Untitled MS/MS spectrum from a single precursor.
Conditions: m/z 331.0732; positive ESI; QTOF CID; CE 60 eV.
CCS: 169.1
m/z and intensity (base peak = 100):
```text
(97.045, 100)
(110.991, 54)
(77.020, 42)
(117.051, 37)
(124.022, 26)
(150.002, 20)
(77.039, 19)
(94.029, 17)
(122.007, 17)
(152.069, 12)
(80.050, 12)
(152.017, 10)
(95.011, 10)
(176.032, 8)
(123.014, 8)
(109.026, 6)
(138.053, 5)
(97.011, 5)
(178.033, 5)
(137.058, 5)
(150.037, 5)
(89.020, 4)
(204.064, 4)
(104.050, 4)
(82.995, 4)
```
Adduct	[M+H]+
Neutral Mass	330.0650
Precursor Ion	C14H14F3N2O2S+
Fragments	152.069 C6H9F3N+, 124.022 C6H6NS+, 117.051 C6H7F2+, 97.045 C6H6F+, 77.020 C3H3F2+
Formula	C14H13F3N2O2S
Rdbe	8
Groups	amide, piperidine, furan, thiazole, trifluoromethyl
Smiles	O=C(c1cnc(-c2ccco2)s1)N1CCCC(C(F)(F)F)C1
